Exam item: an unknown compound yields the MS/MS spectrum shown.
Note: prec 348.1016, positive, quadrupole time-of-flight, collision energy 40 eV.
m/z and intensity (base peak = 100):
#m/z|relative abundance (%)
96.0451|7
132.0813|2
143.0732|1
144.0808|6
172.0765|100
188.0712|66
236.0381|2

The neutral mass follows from [M+H]+ as 348.1016 - 1.0073 = 347.0943 Da.
formula_candidates=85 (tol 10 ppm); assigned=C16H17N3O4S; error=+1.0 ppm; rdbe=10
Top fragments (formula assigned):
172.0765 C11H10NO+, loss of C5H8N2O3S
144.0808 C10H10N+, loss of C6H8N2O4S
96.0451 C5H6NO+, loss of C11H12N2O3S
Fragment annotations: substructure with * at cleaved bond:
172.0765 *c1cc2c3c(c1)CC(=O)N3CCC2
96.0451 *Cc1ncc(C)o1
Verdict: Cc1cnc(CNS(=O)(=O)c2cc3c4c(c2)CC(=O)N4CCC3)o1 (formula C16H17N3O4S).
